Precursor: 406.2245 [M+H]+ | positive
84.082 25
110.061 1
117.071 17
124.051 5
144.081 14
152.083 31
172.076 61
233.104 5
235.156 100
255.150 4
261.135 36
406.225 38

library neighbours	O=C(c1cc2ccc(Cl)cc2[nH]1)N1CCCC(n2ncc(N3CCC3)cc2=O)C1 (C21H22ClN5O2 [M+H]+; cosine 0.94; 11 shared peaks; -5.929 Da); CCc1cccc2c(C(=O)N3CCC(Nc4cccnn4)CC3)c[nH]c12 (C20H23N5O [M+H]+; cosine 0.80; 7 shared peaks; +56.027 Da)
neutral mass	405.2165
candidate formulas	C19H36Cl2F3N (-1.2 ppm), C12H30ClF2N9O2 (-1.7 ppm), C23H27N5O2 (+1.8 ppm), C18H33FN3O4P (-5.1 ppm), C21H26F3N5 (+7.9 ppm); 66 CHNOPSFCl formulas within 10 ppm
formula	C23H27N5O2
fragments	261.135 C13H17N4O2+; 235.156 C12H19N4O+; 172.076 C11H10NO+; 152.083 C7H10N3O+; 84.082 C5H10N+
diagnostic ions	84.082 = tetrahydropyridinium (piperidine type)
smiles	Cc1cc(C)c2cc(C(=O)N3CCCC(n4ncc(N5CCC5)cc4=O)C3)[nH]c2c1
instrument	Bruker timsTOF Pro 2
collision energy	stepped 20/40/60 eV
ccs	206.8
